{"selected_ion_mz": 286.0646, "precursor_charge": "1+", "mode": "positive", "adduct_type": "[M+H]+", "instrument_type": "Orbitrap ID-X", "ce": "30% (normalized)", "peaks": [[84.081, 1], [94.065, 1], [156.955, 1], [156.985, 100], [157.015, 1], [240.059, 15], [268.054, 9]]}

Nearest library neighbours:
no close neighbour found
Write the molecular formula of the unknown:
C13H13ClFNO3
Structure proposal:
O=C(O)C1CCCN(C(=O)c2cc(Cl)ccc2F)C1
